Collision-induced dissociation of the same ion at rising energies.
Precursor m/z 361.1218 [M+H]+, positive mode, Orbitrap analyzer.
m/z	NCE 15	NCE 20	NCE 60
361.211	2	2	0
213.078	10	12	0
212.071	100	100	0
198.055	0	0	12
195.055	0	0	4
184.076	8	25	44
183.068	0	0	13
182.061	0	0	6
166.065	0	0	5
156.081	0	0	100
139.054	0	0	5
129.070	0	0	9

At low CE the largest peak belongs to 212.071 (C13H10NO2+); by high CE, 156.081 (C11H10N+) is largest.
{"fragments": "213.078 C13H11NO2+; 212.071 C13H10NO2+; 198.055 C12H8NO2+; 184.076 C12H10NO+; 156.081 C11H10N+", "formula": "C18H20N2O4S", "smiles": "COc1cc2c(cc1NS(=O)(=O)N1CCCCC1)oc1ccccc12"}
